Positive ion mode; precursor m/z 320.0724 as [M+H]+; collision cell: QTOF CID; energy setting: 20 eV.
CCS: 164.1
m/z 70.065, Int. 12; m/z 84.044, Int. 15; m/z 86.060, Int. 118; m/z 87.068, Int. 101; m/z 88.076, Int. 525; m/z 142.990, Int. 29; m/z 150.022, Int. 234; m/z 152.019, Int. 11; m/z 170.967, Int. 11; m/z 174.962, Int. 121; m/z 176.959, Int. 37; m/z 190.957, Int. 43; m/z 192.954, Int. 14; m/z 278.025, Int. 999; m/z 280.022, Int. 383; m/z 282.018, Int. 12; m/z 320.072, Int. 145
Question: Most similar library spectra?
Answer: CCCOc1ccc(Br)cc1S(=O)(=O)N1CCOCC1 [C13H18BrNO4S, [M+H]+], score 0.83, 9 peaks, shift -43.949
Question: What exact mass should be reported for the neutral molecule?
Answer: 319.0645
Question: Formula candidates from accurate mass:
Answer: C12H16ClFN3O2P (-0.5 ppm), C14H13F4NOS (-0.9 ppm), C13H18ClNO4S (+1.9 ppm), C9H18ClNO9 (-5.9 ppm), C12H7F2N7O2 (+6.9 ppm); 73 CHNOPSFCl formulas within 10 ppm
Question: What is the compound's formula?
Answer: C13H18ClNO4S
Question: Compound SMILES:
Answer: CCCOc1ccc(Cl)cc1S(=O)(=O)N1CCOCC1
